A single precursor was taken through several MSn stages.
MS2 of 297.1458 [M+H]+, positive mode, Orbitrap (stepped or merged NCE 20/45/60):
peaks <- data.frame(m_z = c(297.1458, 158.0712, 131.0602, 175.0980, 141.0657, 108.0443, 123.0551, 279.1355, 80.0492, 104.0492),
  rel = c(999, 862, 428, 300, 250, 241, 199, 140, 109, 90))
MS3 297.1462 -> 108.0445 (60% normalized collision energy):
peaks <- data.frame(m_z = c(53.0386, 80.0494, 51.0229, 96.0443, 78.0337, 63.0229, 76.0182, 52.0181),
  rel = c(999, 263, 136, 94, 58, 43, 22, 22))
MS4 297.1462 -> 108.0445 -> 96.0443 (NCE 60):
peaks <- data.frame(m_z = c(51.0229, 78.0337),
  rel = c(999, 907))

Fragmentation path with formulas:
C15H17N6O+ -(C9H11N5)-> C6H6NO+ -(C)-> C5H6NO+
formula: C15H16N6O
smiles: CCc1cc(C(=O)NCc2cccnc2-n2ccnc2)n[nH]1
